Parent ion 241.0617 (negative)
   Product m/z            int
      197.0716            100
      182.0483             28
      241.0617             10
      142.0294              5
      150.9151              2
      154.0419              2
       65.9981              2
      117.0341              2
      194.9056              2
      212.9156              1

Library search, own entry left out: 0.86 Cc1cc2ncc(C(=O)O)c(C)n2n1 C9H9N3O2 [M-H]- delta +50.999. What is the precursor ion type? [M-H]-. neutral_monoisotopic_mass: 242.0691. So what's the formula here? C13H10N2O3. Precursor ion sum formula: C13H9N2O3-. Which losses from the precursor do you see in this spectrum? CO2 (carbon dioxide) to 197.0716. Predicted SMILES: Cn1cc(C(=O)O)c(-c2coc3ccccc23)n1. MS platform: Orbitrap ID-X. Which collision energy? NCE 15/20/60 merged.
